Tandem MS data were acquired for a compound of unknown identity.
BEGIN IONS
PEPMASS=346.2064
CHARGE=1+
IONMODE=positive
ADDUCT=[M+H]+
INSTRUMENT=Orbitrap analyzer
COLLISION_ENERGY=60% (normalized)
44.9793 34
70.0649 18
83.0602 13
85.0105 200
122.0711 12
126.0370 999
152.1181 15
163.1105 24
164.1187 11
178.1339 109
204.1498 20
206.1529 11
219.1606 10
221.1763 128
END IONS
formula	C18H27N5S
smiles	Cc1nc(C)c(CN2CCN(c3ccc(C(C)(C)C)nn3)CC2)s1
